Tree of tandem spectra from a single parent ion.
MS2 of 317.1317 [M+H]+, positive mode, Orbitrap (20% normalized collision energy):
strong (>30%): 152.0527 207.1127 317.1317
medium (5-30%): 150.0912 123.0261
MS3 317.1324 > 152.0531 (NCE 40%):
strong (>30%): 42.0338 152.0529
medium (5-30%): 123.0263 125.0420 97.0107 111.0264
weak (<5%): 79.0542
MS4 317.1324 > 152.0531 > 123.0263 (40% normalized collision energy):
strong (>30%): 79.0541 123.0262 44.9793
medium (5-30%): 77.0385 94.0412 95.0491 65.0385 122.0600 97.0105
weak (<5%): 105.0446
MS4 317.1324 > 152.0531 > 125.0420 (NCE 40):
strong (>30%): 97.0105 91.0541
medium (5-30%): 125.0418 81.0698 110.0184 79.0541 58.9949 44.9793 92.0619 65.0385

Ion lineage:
C17H21N2O2S+ -(C9H11NO2)-> C8H10NS+ -(CH3N)-> C7H7S+
C17H21N2O2S+ -(C9H11NO2)-> C8H10NS+ -(CHN)-> C7H9S+
{"formula": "C17H20N2O2S", "smiles": "CCOc1ccc(NC(=O)CN2CCc3sccc3C2)cc1"}
